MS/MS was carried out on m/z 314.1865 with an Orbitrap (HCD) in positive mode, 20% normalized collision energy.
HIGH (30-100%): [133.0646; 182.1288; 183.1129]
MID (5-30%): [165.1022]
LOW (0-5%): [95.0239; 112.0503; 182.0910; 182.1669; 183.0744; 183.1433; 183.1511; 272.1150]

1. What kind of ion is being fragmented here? [M+H]+
2. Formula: C18H23N3O2
3. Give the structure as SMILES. CCC(CC)n1ccc(C(=O)NC2c3ccccc3CC2O)n1
